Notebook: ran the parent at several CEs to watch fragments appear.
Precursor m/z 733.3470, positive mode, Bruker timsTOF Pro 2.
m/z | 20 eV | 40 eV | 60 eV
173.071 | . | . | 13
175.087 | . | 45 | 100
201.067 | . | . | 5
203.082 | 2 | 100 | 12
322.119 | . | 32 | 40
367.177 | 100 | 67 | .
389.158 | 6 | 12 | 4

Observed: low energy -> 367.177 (C20H23N4O3+) base peak; high energy -> 175.087 (C10H11N2O+) base peak.
ADDUCT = [2M+H]+
FRAGMENTS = 367.177 C20H23N4O3+, 322.119 C18H16N3O3+, 203.082 C11H11N2O2+, 175.087 C10H11N2O+, 173.071 C10H9N2O+
FORMULA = C20H22N4O3
SMILES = CCNC(=O)c1cccc(NC(=O)Cn2c(=O)n(CC)c3ccccc32)c1
NAME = N-ethyl-3-[2-(3-ethyl-2-oxo-2,3-dihydro-1H-1,3-benzodiazol-1-yl)acetamido]benzamide
